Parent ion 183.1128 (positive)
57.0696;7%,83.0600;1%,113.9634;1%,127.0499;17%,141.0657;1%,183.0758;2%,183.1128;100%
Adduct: [M+H]+
Formula: C9H14N2O2
Fragments: 127.0499 C5H7N2O2+; 57.0696 C4H9+
Diagnostic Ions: 57.0696 = butyl cation
Name: 3-tert-butyl-1-methyl-1H-pyrazole-4-carboxylic acid
Smiles: Cn1cc(C(=O)O)c(C(C)(C)C)n1
Instrument: Orbitrap ID-X
Collision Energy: NCE 20%
